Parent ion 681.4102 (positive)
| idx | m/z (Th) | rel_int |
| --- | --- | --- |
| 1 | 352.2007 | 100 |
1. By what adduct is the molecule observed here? [2M+Na]+
2. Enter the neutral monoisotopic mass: 329.2103
3. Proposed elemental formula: C19H27N3O2
4. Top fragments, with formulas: 352.2007 C19H27N3NaO2+
5. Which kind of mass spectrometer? Bruker timsTOF Pro 2
6. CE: 20 eV
7. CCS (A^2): 271.6
